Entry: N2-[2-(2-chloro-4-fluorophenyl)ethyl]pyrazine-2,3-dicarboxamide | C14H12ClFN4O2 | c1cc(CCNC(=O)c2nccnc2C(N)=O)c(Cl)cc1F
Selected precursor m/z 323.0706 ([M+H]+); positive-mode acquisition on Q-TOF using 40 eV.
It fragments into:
> 79.0289 2 (C4H3N2+)
> 101.0387 13 (C8H5+)
> 102.0462 9
> 121.0454 23 (C8H6F+)
> 137.0157 19 (C8H6Cl+)
> 150.0305 4 (C6H4N3O2+)
> 157.0221 100 (C8H7ClF+)
Ion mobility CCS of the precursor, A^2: 164.5
